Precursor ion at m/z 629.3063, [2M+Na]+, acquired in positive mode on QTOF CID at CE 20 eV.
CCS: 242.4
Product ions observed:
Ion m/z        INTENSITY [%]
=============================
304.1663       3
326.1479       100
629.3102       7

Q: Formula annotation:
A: C16H21N3O3
Q: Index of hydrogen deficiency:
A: 8
